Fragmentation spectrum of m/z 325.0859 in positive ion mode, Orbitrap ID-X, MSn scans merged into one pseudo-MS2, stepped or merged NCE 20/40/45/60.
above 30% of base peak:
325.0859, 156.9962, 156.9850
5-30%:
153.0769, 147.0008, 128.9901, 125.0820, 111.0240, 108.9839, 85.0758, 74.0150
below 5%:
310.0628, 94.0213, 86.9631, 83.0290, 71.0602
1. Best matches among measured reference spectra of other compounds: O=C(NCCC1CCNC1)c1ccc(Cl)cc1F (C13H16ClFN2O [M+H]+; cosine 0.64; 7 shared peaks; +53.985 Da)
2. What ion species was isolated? [M+H]+
3. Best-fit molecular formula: C14H14ClFN4O2
4. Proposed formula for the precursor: C14H15ClFN4O2+
5. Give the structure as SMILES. COc1ncc(NC(=O)c2ccc(F)cc2Cl)c(N(C)C)n1
